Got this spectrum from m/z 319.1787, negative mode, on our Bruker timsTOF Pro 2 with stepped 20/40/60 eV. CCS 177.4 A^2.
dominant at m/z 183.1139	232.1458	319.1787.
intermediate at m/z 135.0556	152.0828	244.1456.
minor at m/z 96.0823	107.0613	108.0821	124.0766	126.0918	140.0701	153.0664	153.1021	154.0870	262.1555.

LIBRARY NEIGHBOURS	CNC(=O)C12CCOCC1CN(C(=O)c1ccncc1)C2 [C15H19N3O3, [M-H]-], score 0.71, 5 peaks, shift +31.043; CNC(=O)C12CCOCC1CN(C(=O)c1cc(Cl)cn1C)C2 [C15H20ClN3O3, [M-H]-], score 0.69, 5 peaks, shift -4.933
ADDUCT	[M-H]-
NEUTRAL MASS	320.1848
CANDIDATE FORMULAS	C15H29ClN2O3 (-2.2 ppm), C16H24N4O3 (+3.5 ppm), C16H32O2S2 (+5.0 ppm); 20 CHNOPSFCl formulas within 10 ppm
FORMULA	C16H24N4O3
PRECURSOR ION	C16H23N4O3-
RDBE	7
GROUPS	amide; pyrrolidine; imidazole
SMILES	CNC(=O)C12CCOCC1CN(C(=O)CCc1cncn1C)C2
